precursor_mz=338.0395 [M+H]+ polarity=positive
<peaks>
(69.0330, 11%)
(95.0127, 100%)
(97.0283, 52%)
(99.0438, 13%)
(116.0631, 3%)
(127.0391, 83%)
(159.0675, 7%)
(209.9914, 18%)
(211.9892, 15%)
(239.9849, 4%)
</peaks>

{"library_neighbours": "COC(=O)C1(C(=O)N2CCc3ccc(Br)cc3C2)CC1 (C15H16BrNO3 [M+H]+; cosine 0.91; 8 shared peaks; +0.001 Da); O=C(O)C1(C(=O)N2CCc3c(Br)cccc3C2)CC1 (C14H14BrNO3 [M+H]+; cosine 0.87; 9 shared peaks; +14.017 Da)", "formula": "C15H16BrNO3", "fragments": "127.0391 C6H7O3+, 97.0283 C5H5O2+, 95.0127 C5H3O2+", "groups": "ester; amide; methoxy; benzene ring; aryl bromide", "smiles": "COC(=O)C1(C(=O)N2CCc3cccc(Br)c3C2)CC1", "instrument": "Bruker timsTOF Pro 2", "collision_energy": "40 eV", "ccs": "162.8"}
